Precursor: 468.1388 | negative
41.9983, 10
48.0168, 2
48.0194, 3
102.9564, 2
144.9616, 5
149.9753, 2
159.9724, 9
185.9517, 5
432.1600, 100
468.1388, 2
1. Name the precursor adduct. [M+Cl]-
2. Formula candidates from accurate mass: C23H29Cl2N3O (+1.5 ppm), C15H33Cl2N5O3S (+3.0 ppm), C18H23N7O6 (-3.7 ppm); 78 CHNOPSFCl formulas within 5 ppm
3. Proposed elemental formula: C23H29Cl2N3O
4. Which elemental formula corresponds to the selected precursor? C23H29Cl3N3O-
5. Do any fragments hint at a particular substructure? 41.9983 = cyanate
6. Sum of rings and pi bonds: 10
7. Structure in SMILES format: N(C(=O)N(Cc1ccccc1)C1CCN(CCCC)CC1)c1ccc(Cl)c(Cl)c1
8. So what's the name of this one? NAcM-OPT
9. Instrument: Orbitrap ID-X, MSn scans merged into one pseudo-MS2
10. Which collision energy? NCE 15/20/40/60 merged
